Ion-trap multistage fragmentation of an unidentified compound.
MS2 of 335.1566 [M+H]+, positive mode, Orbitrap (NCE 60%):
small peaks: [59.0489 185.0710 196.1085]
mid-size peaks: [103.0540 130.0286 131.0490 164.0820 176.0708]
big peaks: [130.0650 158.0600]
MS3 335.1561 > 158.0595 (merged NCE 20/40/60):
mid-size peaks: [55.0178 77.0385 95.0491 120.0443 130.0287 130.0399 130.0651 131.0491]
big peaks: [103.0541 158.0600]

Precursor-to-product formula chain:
C18H21F2N2O2+ -(C8H13F2NO)-> C10H8NO+
{"formula": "C18H20F2N2O2", "smiles": "Cc1c(C(=O)NC2CCC(C(F)F)CC2)[nH]c(=O)c2ccccc12"}
